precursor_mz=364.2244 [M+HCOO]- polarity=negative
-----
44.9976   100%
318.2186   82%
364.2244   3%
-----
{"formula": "C18H29N3O2", "smiles": "O=C(CC1CCN(C(=O)c2[nH]c(C)cc2C)CC1)NCCCC", "instrument": "Orbitrap ID-X", "collision_energy": "NCE 15"}
